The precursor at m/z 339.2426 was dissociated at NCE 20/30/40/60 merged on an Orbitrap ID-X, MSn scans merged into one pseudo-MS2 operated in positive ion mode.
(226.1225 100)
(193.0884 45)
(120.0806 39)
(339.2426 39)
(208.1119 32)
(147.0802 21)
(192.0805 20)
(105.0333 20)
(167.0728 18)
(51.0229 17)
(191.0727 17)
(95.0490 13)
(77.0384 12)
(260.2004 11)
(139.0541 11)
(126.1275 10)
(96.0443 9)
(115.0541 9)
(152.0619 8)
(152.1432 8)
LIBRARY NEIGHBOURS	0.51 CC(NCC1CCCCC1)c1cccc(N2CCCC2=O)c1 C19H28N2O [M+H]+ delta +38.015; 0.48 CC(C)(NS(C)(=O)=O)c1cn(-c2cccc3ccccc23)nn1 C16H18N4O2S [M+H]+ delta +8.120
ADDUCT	[M+H]+
NEUTRAL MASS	338.2358
FORMULA	C22H30N2O
FRAGMENTS	226.1225 C15H16NO+; 208.1119 C15H14N+; 193.0884 C14H11N+; 147.0802 C10H11O+; 120.0806 C8H10N+
DIAGNOSTIC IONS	77.0384 = phenyl
SMILES	CC1CCCC(C)N1CCCC(O)(c1ccccc1)c1ccccn1
NAME	Pirmenol
